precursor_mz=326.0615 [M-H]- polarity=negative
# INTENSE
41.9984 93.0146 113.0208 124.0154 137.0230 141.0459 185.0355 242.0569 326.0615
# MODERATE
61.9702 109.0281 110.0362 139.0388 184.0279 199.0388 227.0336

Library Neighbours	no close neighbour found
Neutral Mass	327.0689
Formula	C13H14FN3O4S
Fragments	137.0230 C5H3N3O2-, 110.0362 C4H4N3O-, 93.0146 C6H2F-
Smiles	COc1ncc(NS(=O)(=O)Cc2ccccc2F)c(OC)n1
Instrument	Orbitrap ID-X, MSn scans merged into one pseudo-MS2
Collision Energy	merged NCE 20/30/40/60
